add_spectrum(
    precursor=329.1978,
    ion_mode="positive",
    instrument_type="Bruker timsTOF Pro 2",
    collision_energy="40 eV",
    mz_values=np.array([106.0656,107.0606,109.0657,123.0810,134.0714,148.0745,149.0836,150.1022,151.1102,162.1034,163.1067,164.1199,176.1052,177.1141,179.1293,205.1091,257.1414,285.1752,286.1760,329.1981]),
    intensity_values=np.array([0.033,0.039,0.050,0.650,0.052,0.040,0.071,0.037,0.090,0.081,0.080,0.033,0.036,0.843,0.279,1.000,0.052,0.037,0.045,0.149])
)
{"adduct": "[M+H]+", "formula": "C18H24N4O2", "smiles": "CCNc1cc2c(nn1)CCN(C(=O)C(C)c1cc(C)oc1C)C2"}
